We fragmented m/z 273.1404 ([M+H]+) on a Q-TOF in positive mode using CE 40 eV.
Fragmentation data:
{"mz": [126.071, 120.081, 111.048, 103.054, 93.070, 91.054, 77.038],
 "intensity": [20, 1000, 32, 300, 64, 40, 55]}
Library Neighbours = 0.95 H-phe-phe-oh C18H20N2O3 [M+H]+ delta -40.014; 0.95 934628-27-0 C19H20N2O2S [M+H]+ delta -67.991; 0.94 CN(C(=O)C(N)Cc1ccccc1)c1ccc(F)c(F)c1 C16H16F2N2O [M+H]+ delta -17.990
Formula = C16H17FN2O
Smiles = CN(C(=O)C(N)Cc1ccccc1)c1ccc(F)cc1
Name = 2-amino-N-(4-fluorophenyl)-N-methyl-3-phenylpropanamide
